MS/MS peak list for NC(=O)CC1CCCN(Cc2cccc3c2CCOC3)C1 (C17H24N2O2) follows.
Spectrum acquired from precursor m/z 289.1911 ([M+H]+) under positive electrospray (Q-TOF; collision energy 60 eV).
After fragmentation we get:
91.055 65 C7H7+
96.081 3 C6H10N+
115.055 100 C9H7+
117.071 61 C9H9+
119.086 2 C9H11+
Collision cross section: 170.7
